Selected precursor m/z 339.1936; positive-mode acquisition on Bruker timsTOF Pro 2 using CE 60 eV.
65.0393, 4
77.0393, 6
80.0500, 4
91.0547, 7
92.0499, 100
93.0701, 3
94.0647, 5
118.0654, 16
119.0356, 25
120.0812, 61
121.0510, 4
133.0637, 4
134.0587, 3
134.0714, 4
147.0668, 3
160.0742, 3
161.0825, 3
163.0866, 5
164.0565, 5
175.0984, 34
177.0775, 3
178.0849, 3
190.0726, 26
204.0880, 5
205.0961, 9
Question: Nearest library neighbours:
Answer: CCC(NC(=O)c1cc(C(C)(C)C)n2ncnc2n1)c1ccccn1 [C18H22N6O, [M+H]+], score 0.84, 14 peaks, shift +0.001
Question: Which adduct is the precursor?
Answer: [M+H]+
Question: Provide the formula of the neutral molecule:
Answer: C18H22N6O
Question: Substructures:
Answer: amide, pyridine, pyrimidine
Question: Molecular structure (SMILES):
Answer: CC(Cc1cccnc1)NC(=O)c1cc(C(C)(C)C)n2ncnc2n1
